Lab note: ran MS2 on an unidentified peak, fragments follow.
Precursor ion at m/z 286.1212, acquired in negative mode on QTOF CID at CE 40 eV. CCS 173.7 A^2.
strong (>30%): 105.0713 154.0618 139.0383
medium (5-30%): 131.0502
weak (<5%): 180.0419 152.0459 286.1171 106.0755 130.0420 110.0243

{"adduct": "[M-H]-", "neutral_mass": "287.1270", "precursor_ion": "C15H16N3O3-", "fragments": "180.0419 C7H6N3O3-; 154.0618 C6H8N3O2-; 152.0459 C6H6N3O2-; 131.0502 C9H7O-; 105.0713 C8H9-", "formula": "C15H17N3O3", "rdbe": "9", "groups": "ester, amide, methoxy, benzene ring, pyrazole", "smiles": "COC(=O)c1cc(NC(=O)Cc2ccccc2C)n(C)n1"}
